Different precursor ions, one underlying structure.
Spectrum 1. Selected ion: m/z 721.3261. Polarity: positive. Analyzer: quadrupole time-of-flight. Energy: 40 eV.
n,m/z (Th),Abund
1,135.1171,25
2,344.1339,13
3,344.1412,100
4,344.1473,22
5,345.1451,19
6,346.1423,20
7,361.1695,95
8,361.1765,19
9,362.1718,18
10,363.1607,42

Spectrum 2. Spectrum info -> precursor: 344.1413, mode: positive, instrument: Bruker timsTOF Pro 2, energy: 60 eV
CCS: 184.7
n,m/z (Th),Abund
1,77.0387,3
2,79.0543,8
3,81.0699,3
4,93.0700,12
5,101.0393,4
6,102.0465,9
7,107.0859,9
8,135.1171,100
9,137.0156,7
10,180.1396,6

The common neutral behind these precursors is 360.1594 from 721.3261 as [2M+H]+; 360.1606 from 344.1413 as [M+H-NH3]+.
Question: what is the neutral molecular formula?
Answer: C20H25ClN2O2
Question: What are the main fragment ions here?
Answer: from the [2M+H]+ precursor, 344.1412 C20H23ClNO2+, 135.1171 C10H15+
Question: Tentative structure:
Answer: NC(=O)CC(NC(=O)C12CC3CC(CC(C3)C1)C2)c1cccc(Cl)c1
Question: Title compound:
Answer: (3R)-3-[(adamantan-1-yl)formamido]-3-(3-chlorophenyl)propanamide
